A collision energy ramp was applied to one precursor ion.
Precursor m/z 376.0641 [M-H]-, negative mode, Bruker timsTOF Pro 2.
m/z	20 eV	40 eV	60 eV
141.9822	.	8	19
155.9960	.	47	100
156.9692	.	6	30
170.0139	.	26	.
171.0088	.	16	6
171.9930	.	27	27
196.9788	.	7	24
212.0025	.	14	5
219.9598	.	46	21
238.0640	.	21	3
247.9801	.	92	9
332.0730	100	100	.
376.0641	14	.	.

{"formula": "C15H20ClNO6S", "smiles": "COc1cc(Cl)c(S(=O)(=O)N2CCCCC2CC(=O)O)cc1OC"}
